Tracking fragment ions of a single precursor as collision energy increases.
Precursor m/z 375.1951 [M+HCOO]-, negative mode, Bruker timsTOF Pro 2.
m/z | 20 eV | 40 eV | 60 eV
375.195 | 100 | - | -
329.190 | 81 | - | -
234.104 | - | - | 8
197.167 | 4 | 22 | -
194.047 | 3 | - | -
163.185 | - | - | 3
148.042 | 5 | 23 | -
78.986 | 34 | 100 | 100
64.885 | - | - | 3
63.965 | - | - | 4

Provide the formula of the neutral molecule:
C16H30N2O3S
Best-matching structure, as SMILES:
C(C)C1(CC)CCC(NC(=O)N2CCC(S(C)(=O)=O)C2)CC1
